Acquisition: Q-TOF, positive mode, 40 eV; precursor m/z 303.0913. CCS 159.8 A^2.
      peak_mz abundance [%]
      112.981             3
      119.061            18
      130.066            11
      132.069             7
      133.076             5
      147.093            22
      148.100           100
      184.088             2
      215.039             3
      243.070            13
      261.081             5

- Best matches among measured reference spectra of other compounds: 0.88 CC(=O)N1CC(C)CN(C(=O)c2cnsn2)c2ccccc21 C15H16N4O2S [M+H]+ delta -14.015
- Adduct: [M+H]+
- What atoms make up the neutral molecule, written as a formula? C14H14N4O2S
- Assign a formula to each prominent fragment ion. 261.081 C12H13N4OS+; 243.070 C12H11N4S+; 148.100 C9H12N2+; 147.093 C9H11N2+; 133.076 C8H9N2+; 132.069 C8H8N2+; 130.066 C9H8N+; 119.061 C7H7N2+
- Losses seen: C2H2O (ketene) to 261.081
- SMILES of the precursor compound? c12ccccc1N(C(C)=O)CCCN2C(=O)c1cnsn1
